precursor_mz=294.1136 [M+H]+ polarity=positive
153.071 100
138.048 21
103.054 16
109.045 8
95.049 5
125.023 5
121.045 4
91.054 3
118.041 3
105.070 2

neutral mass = 293.1063
formula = C15H16FNO4
fragments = 153.071 C9H10FO+; 138.048 C8H7FO+; 125.023 C6H5O3+; 109.045 C7H6F+; 103.054 C8H7+
smiles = COc1ccc(C(C)NCc2ccc(C(=O)O)o2)cc1F
instrument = Orbitrap ID-X
collision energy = NCE 15/20/60 merged
